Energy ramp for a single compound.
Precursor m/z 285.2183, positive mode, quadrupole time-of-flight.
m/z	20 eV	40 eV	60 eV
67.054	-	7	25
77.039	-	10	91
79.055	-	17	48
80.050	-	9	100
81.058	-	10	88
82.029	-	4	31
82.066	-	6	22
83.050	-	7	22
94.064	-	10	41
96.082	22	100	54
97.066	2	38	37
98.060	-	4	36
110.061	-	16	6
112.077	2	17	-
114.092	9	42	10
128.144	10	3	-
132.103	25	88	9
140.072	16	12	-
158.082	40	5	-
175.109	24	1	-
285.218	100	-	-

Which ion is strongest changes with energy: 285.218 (C15H29N2O3+) at the low end, 80.050 (C5H6N+) at the high end.
{"adduct": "[M+H]+", "fragments": "175.109 C7H15N2O3+, 158.082 C7H12NO3+, 140.072 C7H10NO2+, 132.103 C6H14NO2+, 114.092 C6H12NO+, 112.077 C6H10NO+, 110.061 C6H8NO+, 98.060 C5H8NO+", "formula": "C15H28N2O3", "smiles": "CC(C)CC1(CNC(=O)N2CC(CO)C(CO)C2)CC1", "name": "(3R,4S)-3,4-bis(hydroxymethyl)-N-{[1-(2-methylpropyl)cyclopropyl]methyl}pyrrolidine-1-carboxamide"}
